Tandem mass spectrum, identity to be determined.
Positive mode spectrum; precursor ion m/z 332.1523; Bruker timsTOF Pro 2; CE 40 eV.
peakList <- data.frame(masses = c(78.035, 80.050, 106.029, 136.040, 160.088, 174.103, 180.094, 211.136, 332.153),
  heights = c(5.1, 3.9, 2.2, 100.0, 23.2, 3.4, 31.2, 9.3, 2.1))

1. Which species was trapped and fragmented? [M+H]+
2. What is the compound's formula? C16H18FN5O2
3. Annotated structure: COc1ncccc1C(=O)NCC1CC(F)CN1c1cccnn1
